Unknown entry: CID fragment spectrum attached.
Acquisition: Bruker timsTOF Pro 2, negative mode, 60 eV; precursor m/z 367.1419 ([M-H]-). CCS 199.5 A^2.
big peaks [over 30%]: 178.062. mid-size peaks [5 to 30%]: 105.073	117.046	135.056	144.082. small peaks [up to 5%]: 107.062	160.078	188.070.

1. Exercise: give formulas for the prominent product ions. 178.062 C8H8N3O2-, 144.082 C10H10N-, 135.056 C7H7N2O-
2. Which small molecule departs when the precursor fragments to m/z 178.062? C11H11NO2
3. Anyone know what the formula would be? C19H20N4O4
4. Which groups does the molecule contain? amide, benzene ring
5. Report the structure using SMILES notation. Cc1cc(C)cc(C(=O)NCC(=O)Nc2cc(C(N)=O)cc(C(N)=O)c2)c1
6. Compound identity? 5-{2-[(3,5-dimethylphenyl)formamido]acetamido}benzene-1,3-dicarboxamide
